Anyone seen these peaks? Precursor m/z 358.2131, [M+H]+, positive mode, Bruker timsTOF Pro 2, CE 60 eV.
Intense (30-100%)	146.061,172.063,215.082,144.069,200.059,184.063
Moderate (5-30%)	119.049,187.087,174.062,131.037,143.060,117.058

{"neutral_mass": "357.2052", "precursor_ion": "C20H28N3O3+", "fragments": "215.082 C12H11N2O2+, 200.059 C11H8N2O2+, 187.087 C11H11N2O+, 184.063 C11H8N2O+, 172.063 C10H8N2O+, 144.069 C9H8N2+, 143.060 C9H7N2+, 117.058 C8H7N+", "formula": "C20H27N3O3", "groups": "amide; methoxy; benzene ring; morpholine; pyrazole", "smiles": "COc1ccc(-n2nc(C(=O)N3CCOC(C(C)(C)C)C3)cc2C)cc1"}
